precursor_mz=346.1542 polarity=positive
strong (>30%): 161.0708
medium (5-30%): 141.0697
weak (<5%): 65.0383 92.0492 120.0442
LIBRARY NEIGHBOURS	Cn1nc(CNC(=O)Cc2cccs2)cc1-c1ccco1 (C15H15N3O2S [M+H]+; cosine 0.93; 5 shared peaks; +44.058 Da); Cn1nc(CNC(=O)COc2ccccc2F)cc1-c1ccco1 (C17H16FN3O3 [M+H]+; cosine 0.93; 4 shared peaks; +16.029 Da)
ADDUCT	[M+H]+
FORMULA	C21H19N3O2
SMILES	Cn1nc(CNC(=O)Cc2cccc3ccccc23)cc1-c1ccco1
INSTRUMENT	Orbitrap ID-X
COLLISION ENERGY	NCE 60
